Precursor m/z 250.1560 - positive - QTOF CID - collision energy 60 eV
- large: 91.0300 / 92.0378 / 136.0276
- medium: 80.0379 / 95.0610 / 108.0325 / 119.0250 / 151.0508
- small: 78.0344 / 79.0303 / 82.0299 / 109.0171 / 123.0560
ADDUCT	[M+H]+
FORMULA	C13H19N3O2
SMILES	COc1ncccc1NC(=O)N1CCC(C)CC1
